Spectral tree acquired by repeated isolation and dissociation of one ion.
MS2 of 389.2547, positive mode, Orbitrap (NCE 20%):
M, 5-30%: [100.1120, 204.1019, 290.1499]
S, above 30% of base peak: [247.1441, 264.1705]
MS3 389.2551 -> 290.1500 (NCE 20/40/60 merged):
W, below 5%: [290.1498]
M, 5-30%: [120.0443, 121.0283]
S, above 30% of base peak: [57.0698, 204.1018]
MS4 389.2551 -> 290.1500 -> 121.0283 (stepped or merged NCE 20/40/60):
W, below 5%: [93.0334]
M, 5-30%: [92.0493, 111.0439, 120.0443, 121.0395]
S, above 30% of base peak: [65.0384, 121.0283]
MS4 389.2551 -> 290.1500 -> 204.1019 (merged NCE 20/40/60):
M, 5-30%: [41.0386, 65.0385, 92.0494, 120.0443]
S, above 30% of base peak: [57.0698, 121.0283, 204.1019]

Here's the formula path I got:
C21H33N4O3+ -(C6H13N)-> C15H20N3O3+ -(C3H6N2O)-> C12H14NO2+
1. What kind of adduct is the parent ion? [M+H]+
2. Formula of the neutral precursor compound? C21H32N4O3
3. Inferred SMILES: C(=O)(Nc1ccc(C(=O)NCCNC(=O)NC2CCCCC2)cc1)C(C)(C)C
4. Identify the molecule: N-(2-(3-cyclohexylureido)ethyl)-4-pivalamidobenzamide
